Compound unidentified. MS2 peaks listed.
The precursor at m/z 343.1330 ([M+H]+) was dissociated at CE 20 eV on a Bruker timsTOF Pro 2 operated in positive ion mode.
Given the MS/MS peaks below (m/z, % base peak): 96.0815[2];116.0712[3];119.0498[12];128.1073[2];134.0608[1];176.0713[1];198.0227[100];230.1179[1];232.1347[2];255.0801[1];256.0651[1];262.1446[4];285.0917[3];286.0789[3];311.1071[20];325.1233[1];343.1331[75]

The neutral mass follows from [M+H]+ as 343.1330 - 1.0073 = 342.1257 Da.
formula_candidates=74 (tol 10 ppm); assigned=C15H22N2O5S; error=+2.3 ppm; rdbe=6
Fragment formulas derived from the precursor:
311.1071 C14H19N2O4S+, loss of methanol (CH4O)
285.0917 C12H17N2O4S+, loss of C3H6O
262.1446 C15H20NO3+, loss of H3NO2S
198.0227 C8H8NO3S+, loss of C7H15NO2
119.0498 C8H7O+, loss of C7H16N2O4S
The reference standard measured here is {3-[2-(methoxymethyl)-6-methylmorpholine-4-carbonyl]phenyl}methanesulfonamide, C15H22N2O5S, COCC1CN(C(=O)c2cccc(CS(N)(=O)=O)c2)CC(C)O1.
